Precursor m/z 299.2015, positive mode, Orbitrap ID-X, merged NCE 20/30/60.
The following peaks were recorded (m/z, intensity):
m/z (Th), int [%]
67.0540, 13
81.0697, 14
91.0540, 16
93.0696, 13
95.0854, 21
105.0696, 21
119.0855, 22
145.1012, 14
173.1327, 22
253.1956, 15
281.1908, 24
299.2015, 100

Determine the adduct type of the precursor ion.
[M+H-H2O]+
What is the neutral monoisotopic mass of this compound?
316.2038
Formula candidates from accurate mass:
C20H28O3 (+3.0 ppm), C18H30F2S (+3.7 ppm), C18H25FN4 (-4.9 ppm); 7 CHNOPSFCl formulas within 5 ppm
What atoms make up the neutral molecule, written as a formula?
C20H28O3
What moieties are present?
ketone, alcohol, epoxide
What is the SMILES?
C=C1C2=CC(O)C(C)C1(C)CCC(C)=CCCC1(C)OC1C2=O
source_family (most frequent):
Didymellaceae
